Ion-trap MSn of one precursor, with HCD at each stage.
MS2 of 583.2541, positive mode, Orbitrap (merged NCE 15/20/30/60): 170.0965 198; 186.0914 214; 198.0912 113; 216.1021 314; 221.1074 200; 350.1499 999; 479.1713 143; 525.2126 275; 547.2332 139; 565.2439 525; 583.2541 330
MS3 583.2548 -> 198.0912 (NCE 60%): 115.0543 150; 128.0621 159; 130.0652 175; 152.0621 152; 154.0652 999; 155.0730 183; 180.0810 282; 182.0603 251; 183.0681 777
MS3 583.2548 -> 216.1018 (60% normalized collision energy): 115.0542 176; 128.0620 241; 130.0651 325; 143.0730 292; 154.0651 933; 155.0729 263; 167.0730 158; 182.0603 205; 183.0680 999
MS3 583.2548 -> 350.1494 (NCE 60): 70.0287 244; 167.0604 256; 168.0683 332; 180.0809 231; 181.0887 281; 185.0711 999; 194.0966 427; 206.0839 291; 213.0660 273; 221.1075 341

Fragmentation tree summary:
C33H35N4O6+ -(C20H23N3O5)-> C13H12NO+
C33H35N4O6+ -(C20H21N3O4)-> C13H14NO2+
C33H35N4O6+ -(C13H15NO3)-> C20H20N3O3+
{"adduct": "[M+H]+", "formula": "C33H34N4O6", "smiles": "C1(C)(C)C(CO)C23N1c1ccccc1C2(O)C(OC)C1(O)C(=O)N2C=CC(C)(C)c4[nH]c5ccccc5c4C=C2C(=O)N13", "name": "Okaramine D"}
